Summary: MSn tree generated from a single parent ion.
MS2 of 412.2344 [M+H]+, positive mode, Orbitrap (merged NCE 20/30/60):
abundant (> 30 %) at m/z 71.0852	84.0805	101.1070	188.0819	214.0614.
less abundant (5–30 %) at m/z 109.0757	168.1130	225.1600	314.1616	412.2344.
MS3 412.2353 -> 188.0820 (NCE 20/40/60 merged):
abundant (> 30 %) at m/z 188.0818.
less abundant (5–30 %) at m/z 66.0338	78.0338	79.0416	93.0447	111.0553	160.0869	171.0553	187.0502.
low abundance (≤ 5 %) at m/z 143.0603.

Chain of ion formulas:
C22H30N5O3+ -(C12H20N2O2)-> C10H10N3O+
formula: C22H29N5O3
smiles: CCC(CC)C(=O)N1CCC(NC(=O)Nc2ccc(Oc3cccnc3)nc2)CC1
